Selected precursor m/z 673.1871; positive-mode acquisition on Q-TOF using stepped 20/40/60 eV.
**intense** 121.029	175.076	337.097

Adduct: [2M+H]+
Formula: C14H16N4O4S
Precursor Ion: C28H33N8O8S2+
Fragments: 121.029 C7H5O2+
Smiles: CS(=O)(=O)c1nnc(NC(=O)c2ccc(OCC3CC3)cc2)[nH]1
Name: 4-(cyclopropylmethoxy)-N-(5-methanesulfonyl-4H-1,2,4-triazol-3-yl)benzamide
